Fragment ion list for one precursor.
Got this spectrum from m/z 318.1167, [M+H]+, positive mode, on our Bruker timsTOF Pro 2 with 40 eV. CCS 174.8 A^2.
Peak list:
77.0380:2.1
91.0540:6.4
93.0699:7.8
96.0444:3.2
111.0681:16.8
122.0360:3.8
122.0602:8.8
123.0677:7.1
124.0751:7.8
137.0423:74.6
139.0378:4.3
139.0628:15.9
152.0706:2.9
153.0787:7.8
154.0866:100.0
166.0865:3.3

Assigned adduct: [M+H]+. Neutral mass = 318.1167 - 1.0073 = 317.1094 Da.
Mass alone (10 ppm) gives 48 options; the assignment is C17H19NO3S, error +2.7 ppm, RDBE 9.
Fragment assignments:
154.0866 C8H12NO2+, loss of C9H8OS
139.0628 C7H9NO2+, loss of C10H11OS
137.0423 C8H9S+, loss of C9H11NO3
124.0751 C7H10NO+, loss of C10H10O2S
122.0602 C7H8NO+, loss of C10H12O2S
111.0681 C6H9NO+, loss of C11H11O2S
93.0699 C7H9+, loss of C10H11NO3S
Substructures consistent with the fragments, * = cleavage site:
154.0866 *Nc1cc(OC)cc(OC)c1
137.0423 *CSc1ccc(C)cc1
93.0699 *c1ccc(C)cc1
The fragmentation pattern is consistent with COc1cc(NC(=O)CSc2ccc(C)cc2)cc(OC)c1, formula C17H19NO3S.
